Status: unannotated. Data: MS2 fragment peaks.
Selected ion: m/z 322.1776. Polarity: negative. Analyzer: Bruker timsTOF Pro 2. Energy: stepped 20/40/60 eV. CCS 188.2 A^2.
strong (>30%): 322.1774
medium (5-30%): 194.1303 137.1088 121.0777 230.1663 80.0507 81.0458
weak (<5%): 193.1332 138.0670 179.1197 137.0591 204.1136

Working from [M-H]-: M = 322.1776 + 1.0073 = 323.1849 Da.
My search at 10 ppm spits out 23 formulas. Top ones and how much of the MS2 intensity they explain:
C16H25N3O4 +1.1 ppm, 100%
C17H21N7 -3.0 ppm, 100%
C9H22FN9O3 +5.9 ppm, 100%
C16H26ClN5 -8.7 ppm, 100%
While C16H25N3O4 and C17H21N7 explain an equal share of the peaks, the assignment goes to C16H25N3O4 (+1.1 ppm, RDBE 6).
Sub-formulas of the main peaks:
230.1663 C14H20N3-, loss of C2H4O4
194.1303 C10H16N3O-, loss of C6H8O3
137.1088 C8H13N2-, loss of C8H11NO4
121.0777 C7H9N2-, loss of C9H15NO4
81.0458 C4H5N2-, loss of C12H19NO4
80.0507 C5H6N-, loss of C11H18N2O4
Assigned: 2-[1-(1-tert-butyl-5-methyl-1H-pyrazol-3-yl)-N-(oxan-4-yl)formamido]acetic acid / C16H25N3O4 / c1c(C(=O)N(CC(=O)O)C2CCOCC2)nn(C(C)(C)C)c1C
